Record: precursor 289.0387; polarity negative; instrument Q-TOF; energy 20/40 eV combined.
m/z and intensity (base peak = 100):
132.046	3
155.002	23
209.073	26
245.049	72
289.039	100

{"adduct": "[M-H]-", "neutral_mass": "290.0458", "formula": "C14H11ClN2O3", "smiles": "c1ccc(CNC(=O)c2ccc(Cl)cn2)cc1C(=O)O", "name": "3-{[(5-chloropyridin-2-yl)formamido]methyl}benzoic acid"}
